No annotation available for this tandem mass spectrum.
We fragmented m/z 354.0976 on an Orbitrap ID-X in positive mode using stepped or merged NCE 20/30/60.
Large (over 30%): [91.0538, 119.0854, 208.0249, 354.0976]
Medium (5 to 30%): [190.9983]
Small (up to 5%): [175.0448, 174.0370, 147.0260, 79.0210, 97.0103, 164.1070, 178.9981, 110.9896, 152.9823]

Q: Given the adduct [M+H-H2O]+, what is the neutral mass? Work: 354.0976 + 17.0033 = 371.1009 Da.
Mass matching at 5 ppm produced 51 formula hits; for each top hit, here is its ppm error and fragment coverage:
C20H21NO2S2 -1.3 ppm, 100%
C14H20F3NO5S -1.5 ppm, 98%
C11H23FN5O2PS2 -1.6 ppm, 98%
C13H18FN7OS2 +2.9 ppm, 98%
Most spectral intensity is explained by C20H21NO2S2; it sits at -1.3 ppm with RDBE 11.
Can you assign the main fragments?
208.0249 C10H10NS2+, loss of C10H10O
190.9983 C10H7S2+, loss of C10H13NO
119.0854 C9H11+, loss of C11H9NOS2
91.0538 C7H7+, loss of C13H13NOS2; benzyl/tropylium
Likely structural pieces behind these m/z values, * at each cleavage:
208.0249 *NCc1ccc(C(*)c2ccsc2)s1
190.9983 *Cc1ccc(C(*)c2ccsc2)s1
119.0854 *C(CC)c1ccccc1
91.0538 *C(*)c1ccccc1
Conclusion: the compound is c1(C(O)c2ccc(CNC(=O)C(CC)c3ccccc3)s2)ccsc1, formula C20H21NO2S2.
